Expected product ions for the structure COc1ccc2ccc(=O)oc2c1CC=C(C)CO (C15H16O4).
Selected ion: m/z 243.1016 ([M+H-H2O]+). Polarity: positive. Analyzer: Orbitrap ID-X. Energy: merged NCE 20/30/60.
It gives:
{"m_z": [91.0539,103.0539,115.0540,128.0618,131.0489,159.0440,173.0598,175.0391,187.0390,189.0546,201.0546,243.1016],
 "relInt": [16,40,21,13,100,31,30,22,34,88,37,53],
 "ion": ["C7H7+","C8H7+","C9H7+","","C9H7O+","C10H7O2+","C11H9O2+","C10H7O3+","C11H7O3+","C11H9O3+","C12H9O3+","C15H15O3+"]}
